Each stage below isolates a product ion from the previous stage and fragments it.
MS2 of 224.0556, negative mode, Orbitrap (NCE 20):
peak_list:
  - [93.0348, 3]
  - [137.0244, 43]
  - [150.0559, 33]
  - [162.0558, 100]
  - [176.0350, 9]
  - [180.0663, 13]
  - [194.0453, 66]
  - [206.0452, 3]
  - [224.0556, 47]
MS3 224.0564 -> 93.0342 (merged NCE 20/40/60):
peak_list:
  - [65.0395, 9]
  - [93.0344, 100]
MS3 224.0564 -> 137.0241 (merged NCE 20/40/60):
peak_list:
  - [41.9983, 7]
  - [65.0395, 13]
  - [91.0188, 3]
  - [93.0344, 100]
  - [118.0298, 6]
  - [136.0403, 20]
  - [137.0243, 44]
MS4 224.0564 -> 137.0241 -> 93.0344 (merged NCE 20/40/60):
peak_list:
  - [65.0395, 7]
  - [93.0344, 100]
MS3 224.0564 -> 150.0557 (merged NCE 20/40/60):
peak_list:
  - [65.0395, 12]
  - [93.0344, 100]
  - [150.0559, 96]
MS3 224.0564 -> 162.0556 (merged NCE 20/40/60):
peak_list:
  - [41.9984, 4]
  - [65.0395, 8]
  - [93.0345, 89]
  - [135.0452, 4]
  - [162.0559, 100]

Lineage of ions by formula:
C10H10NO5- -(C4H5NO4)-> C6H5O-
C10H10NO5- -(C2H2O3)-> C8H8NO2-
C10H10NO5- -(CH2O3)-> C9H8NO2-
Ion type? [M-H]-
Which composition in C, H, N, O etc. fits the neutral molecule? C10H11NO5
Classify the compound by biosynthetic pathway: Amino acids and Peptides > Small peptides > Dipeptides
Resolved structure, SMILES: C(=O)(NC(CO)C(=O)O)c1ccccc1O
Compound: Madurastatin B2
Taxa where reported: Actinomadura madurae
